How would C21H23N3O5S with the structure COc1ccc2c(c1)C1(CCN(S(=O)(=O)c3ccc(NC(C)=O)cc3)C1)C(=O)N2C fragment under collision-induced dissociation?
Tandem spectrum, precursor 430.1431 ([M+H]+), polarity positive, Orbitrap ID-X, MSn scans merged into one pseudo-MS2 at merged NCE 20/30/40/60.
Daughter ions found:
# Big peaks
91.0541, 174.0549, 189.0783, 204.1019, 232.1206, 430.1430
# Mid-size peaks
65.0384, 108.0441, 117.0572, 118.0650, 134.0598, 146.0599, 176.0706, 176.1070, 198.0217, 216.1019, 231.1128, 233.1284, 295.0749, 388.1326
